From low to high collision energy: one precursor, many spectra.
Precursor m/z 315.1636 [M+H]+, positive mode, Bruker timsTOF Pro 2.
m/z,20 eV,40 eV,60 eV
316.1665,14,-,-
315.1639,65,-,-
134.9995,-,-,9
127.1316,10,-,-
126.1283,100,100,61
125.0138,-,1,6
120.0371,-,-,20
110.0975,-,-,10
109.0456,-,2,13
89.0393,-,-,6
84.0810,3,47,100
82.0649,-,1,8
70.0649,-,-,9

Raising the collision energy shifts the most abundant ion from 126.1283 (C8H16N+) to 84.0810 (C5H10N+).
{"fragments": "126.1283 C8H16N+, 120.0371 C8H5F+, 110.0975 C7H12N+, 109.0456 C7H6F+, 84.0810 C5H10N+", "formula": "C16H24ClFN2O", "smiles": "CC(C)N1CCC(NC(CO)c2ccc(Cl)c(F)c2)CC1", "name": "2-(4-chloro-3-fluorophenyl)-2-{[1-(propan-2-yl)piperidin-4-yl]amino}ethan-1-ol"}
